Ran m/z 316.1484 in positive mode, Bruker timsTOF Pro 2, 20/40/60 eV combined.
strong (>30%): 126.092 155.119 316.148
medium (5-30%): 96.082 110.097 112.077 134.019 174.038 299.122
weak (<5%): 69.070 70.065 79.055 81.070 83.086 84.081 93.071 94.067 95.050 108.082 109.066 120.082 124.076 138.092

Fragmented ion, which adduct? [M+H]+
Candidate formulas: C17H21N3OS (+1.9 ppm), C11H23F2N3O3S (-5.4 ppm), C11H21ClF3N5 (-8.4 ppm), C8H20F2N7O2P (+8.6 ppm), C10H26N3O4PS (+9.4 ppm); 35 CHNOPSFCl formulas within 10 ppm
Based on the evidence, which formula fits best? C17H21N3OS
Q: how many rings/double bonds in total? 9
Functional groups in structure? amide; tertiary amine; benzene ring; piperidine; thiazole
Deduced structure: NC(=O)CC1CCCN(Cc2nc(-c3ccccc3)cs2)C1
